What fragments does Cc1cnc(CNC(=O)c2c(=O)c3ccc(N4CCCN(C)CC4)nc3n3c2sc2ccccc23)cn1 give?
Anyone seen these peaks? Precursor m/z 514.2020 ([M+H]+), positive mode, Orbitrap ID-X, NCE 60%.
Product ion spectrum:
- Large [>30%]: 72.080 / 409.134
- Medium [5-30%]: 324.044
